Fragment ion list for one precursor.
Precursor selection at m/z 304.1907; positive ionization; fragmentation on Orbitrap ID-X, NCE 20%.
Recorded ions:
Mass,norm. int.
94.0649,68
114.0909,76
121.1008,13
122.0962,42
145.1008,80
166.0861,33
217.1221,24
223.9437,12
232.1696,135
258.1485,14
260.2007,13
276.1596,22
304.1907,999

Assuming [M+H]+, subtracting the adduct gives 304.1907 - 1.0073 = 303.1834 Da for the neutral.
8 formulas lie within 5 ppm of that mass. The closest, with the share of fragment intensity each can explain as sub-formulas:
C18H25NO3 -0.1 ppm, 98%
C11H25N7OS -2.3 ppm, 55%
C13H26ClN5O +2.8 ppm, 80%
C12H26N5O2P +3.3 ppm, 78%
The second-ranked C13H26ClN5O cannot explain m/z 260.2007, whereas C18H25NO3 assigns it as C17H26NO+.
Fragment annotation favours C18H25NO3, with a -0.1 ppm error and RDBE of 7.
Fragment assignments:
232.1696 C15H22NO+, loss of C3H4O2
166.0861 C9H12NO2+, loss of C9H14O
122.0962 C8H12N+, loss of C10H14O3
114.0909 C6H12NO+, loss of C12H14O2
94.0649 C6H8N+, loss of C12H18O3
Rough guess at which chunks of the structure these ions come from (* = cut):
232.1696 *c1ccc(NC(=O)CCC2CCCCC2)cc1
166.0861 *Nc1ccc(C(=O)OCC)cc1
94.0649 *Nc1ccc(*)cc1
Output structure O=C(CCC1CCCCC1)Nc1ccc(C(=O)OCC)cc1, formula C18H25NO3.
